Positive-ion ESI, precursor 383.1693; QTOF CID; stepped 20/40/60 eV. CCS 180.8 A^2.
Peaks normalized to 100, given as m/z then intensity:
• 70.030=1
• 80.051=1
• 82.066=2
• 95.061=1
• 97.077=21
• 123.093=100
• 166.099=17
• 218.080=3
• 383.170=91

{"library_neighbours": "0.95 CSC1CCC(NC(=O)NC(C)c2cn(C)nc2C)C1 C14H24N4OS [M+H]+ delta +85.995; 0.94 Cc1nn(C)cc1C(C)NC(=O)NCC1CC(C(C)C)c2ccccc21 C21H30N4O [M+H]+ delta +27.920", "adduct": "[M+H]+", "candidate_formulas": "C18H21F3N4O2 (+0.9 ppm), C13H24F6N4S (-1.5 ppm), C16H26F3N2O3P (-3.4 ppm), C21H28F2S2 (+5.2 ppm), C21H18N8 (-8.9 ppm); 92 CHNOPSFCl formulas within 10 ppm", "formula": "C18H21F3N4O2", "fragments": "97.077 C5H9N2+", "groups": "urea; benzene ring; pyrazole; trifluoromethyl", "smiles": "c1c(OC(F)(F)F)cccc1C1(NC(=O)NC(C)c2cn(C)nc2C)CC1"}
